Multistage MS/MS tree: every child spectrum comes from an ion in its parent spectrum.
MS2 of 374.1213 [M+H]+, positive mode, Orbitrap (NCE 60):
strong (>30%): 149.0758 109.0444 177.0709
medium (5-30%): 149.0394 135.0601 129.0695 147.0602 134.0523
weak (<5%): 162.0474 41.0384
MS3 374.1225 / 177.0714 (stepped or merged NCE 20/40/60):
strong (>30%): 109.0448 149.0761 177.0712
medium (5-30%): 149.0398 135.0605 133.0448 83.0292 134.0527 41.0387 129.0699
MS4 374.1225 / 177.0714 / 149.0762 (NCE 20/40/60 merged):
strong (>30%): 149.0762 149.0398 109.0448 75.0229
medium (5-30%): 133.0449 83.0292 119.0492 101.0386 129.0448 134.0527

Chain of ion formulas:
C20H21FNO3S+, minus C9H11NO2S gives C11H10FO+, minus CO gives C10H10F+
Anyone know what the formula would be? C20H20FNO3S. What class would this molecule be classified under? Thienopyridines. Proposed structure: CC(=O)Oc1cc2c(s1)CCN(C(C(=O)C1CC1)c1ccccc1F)C2. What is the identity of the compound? Prasugrel.
